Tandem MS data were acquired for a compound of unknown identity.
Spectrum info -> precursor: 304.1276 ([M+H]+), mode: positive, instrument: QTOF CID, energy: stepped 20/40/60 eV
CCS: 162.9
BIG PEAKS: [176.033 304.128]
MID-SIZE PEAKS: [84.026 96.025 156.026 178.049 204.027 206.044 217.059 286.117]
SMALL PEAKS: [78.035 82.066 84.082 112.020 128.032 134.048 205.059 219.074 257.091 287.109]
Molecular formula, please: C13H16F3N3O2
Structure, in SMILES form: c1(C(=O)N2CCC(CN)C2)ncccc1OCC(F)(F)F
